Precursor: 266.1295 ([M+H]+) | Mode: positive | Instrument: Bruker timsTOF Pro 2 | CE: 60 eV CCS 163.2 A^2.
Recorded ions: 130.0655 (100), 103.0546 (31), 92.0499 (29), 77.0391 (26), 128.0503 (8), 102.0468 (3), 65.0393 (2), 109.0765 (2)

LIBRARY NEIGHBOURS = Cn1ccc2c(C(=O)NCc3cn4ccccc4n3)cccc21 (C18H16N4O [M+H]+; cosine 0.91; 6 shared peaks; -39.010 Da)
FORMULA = C16H15N3O
FRAGMENTS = 130.0655 C9H8N+, 128.0503 C9H6N+, 92.0499 C6H6N+, 77.0391 C6H5+
DIAGNOSTIC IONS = 130.0655 = indolylmethyl (quinolinium), 77.0391 = phenyl
GROUPS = amide; benzene ring; pyridine; indole
SMILES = c1ccc(CNC(=O)Cc2c[nH]c3ccccc23)nc1
